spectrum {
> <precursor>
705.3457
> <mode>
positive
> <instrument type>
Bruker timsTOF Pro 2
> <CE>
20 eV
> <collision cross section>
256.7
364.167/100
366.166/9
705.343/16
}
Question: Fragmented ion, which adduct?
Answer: [2M+Na]+
Question: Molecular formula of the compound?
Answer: C16H27N3O3S
Question: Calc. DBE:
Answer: 5
